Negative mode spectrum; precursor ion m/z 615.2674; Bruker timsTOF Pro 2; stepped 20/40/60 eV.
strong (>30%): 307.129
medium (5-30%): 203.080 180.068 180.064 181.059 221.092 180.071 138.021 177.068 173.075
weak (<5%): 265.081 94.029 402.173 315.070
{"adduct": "[2M-H]-", "formula": "C15H20N2O5", "groups": "carboxylic acid; amide; pyridine; morpholine", "smiles": "CC(C)Oc1cccnc1C(=O)N1CCOC(CC(=O)O)C1"}
